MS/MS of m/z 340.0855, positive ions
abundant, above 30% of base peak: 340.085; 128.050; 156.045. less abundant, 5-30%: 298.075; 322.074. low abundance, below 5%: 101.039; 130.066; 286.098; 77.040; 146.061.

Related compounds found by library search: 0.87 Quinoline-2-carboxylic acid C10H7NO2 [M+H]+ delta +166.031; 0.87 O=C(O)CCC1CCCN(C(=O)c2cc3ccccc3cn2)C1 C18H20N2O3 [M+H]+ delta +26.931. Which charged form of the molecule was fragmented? [M+H]+. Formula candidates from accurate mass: C18H14ClN3O2 (+2.3 ppm), C15H18Cl2F3N (+4.1 ppm), C11H18F5NOS2 (+9.5 ppm), C12H13N5O7 (-9.7 ppm); 92 CHNOPSFCl formulas within 10 ppm. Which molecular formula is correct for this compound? C18H14ClN3O2. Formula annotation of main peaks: 322.074 C18H13ClN3O+, 298.075 C16H13ClN3O+, 156.045 C10H6NO+, 130.066 C9H8N+, 128.050 C9H6N+. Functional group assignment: amide, benzene ring, pyridine, aryl chloride. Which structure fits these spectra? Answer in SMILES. O=C(C)Nc1cc(NC(=O)c2cncc3ccccc23)ccc1Cl. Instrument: Bruker timsTOF Pro 2. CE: stepped 20/40/60 eV. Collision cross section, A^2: 172.9.
